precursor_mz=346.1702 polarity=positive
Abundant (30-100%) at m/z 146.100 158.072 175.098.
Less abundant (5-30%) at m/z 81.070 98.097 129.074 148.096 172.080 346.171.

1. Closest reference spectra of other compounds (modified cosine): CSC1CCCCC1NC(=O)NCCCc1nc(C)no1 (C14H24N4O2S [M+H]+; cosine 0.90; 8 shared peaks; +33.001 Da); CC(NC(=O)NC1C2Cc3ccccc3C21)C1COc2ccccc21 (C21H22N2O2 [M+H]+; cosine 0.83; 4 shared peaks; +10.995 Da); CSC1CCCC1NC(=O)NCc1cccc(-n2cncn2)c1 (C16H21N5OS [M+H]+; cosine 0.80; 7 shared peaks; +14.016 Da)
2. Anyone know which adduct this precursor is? [M+H]+
3. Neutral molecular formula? C17H23N5OS
4. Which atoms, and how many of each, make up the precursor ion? C17H24N5OS+
5. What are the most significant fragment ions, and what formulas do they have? 175.098 C9H11N4+, 172.080 C8H14NOS+, 158.072 C9H8N3+, 146.100 C7H16NS+, 129.074 C7H13S+, 98.097 C6H12N+, 81.070 C6H9+
6. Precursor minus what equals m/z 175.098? C8H13NOS
7. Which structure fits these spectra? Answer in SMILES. CSC1CCCCC1NC(=O)NCc1cccc(-n2cncn2)c1
8. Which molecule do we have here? 3-[2-(methylsulfanyl)cyclohexyl]-1-{[3-(1H-1,2,4-triazol-1-yl)phenyl]methyl}urea
9. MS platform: Bruker timsTOF Pro 2
10. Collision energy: 20 eV
11. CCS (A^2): 178.9
